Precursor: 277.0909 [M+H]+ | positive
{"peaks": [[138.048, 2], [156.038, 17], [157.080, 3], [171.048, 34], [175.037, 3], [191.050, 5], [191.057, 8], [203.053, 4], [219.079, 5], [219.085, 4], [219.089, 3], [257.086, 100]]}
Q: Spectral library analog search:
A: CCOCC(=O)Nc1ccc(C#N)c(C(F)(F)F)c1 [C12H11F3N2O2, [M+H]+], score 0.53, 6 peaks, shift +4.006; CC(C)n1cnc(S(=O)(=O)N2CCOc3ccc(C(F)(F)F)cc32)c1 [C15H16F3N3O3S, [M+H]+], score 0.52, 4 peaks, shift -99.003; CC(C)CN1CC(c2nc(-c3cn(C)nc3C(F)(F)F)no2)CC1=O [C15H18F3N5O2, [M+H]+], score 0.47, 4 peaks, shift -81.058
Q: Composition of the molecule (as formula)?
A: C10H11F3N4O2
Q: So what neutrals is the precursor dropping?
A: FH (hydrogen fluoride) to 257.086
Q: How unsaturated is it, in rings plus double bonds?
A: 6
Q: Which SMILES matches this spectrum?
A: CCOCc1nc(-c2cn(C)nc2C(F)(F)F)no1
Q: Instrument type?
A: Bruker timsTOF Pro 2
Q: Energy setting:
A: stepped 20/40/60 eV
Q: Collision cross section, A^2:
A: 151.8
